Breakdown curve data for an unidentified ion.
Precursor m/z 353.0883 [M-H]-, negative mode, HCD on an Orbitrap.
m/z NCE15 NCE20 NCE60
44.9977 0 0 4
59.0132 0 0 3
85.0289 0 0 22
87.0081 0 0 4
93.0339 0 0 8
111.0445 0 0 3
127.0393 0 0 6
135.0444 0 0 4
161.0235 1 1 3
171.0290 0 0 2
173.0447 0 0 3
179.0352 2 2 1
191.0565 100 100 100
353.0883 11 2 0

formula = C16H18O9
np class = Shikimates and Phenylpropanoids; Phenylpropanoids (C6-C3); Cinnamic acids and derivatives
smiles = O=C(C=Cc1ccc(O)c(O)c1)OC1(C(=O)O)CC(O)C(O)C(O)C1
name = 1-Caffeoylquinic acid
reported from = Morus alba, Cynara cardunculus, Xanthium strumarium
